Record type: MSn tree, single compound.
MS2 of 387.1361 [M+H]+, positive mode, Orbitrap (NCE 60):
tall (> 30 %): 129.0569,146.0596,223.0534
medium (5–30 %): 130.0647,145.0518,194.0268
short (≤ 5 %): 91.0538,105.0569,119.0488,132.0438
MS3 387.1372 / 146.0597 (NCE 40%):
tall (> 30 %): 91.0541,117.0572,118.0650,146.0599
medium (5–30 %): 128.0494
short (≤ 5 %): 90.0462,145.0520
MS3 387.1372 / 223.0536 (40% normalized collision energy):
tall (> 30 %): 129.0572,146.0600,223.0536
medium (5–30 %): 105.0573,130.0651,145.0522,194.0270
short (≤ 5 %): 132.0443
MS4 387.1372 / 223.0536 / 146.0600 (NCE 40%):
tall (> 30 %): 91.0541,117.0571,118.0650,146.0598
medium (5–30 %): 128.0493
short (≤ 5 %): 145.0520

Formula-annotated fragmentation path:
C20H23N2O4S+, minus C11H15NO3S gives C9H8NO+
C20H23N2O4S+, minus C10H12O2 gives C10H11N2O2S+, minus CH3NOS gives C9H8NO+
Formula: C20H22N2O4S
Smiles: CCOc1ccc(C(CO)N(C)S(=O)(=O)c2cccc3cnccc23)cc1
